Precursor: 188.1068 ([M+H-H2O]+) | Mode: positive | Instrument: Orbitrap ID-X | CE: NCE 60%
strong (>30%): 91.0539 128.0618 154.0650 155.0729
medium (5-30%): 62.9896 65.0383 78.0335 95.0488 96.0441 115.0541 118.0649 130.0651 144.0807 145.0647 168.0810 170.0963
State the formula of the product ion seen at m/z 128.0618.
C10H8+
Candidate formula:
C12H15NO2
Rings/DBs:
6
Which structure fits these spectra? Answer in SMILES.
Cc1ccc(N2CCCC2)c(C(=O)O)c1
